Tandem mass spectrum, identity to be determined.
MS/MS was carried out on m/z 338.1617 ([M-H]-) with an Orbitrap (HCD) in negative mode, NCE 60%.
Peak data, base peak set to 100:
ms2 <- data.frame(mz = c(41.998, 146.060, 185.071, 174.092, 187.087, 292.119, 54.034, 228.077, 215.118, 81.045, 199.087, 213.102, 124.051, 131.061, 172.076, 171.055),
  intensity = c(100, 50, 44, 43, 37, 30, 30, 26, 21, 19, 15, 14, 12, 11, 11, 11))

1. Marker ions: 41.998 = cyanate
2. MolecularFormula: C18H21N5O2
3. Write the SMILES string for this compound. c1(C(C)=NNC(=O)c2ccn(C)n2)ccc(NC(=O)C2CCC2)cc1
